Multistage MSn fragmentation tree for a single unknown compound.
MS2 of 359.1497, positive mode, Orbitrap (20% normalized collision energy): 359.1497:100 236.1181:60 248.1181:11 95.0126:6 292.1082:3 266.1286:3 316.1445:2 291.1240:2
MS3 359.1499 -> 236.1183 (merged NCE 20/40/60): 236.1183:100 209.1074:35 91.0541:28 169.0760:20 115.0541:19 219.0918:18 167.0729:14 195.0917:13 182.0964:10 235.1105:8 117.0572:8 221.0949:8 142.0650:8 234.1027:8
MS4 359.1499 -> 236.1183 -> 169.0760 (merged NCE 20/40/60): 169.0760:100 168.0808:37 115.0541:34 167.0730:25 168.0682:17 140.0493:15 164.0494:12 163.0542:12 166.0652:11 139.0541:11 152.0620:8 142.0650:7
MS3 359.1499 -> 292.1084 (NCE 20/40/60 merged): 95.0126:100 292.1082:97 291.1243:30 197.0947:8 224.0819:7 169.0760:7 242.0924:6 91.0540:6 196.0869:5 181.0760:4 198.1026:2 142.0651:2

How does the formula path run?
C21H19N4O2+ -(C6H5NO2)-> C15H14N3+ -(C4H5N)-> C11H9N2+
C21H19N4O2+ -(C4H5N)-> C17H14N3O2+
{"adduct": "[M+H]+", "formula": "C21H18N4O2", "smiles": "Cc1ccccc1-n1nc2c(c1-n1cccc1)CN(C(=O)c1ccco1)C2"}
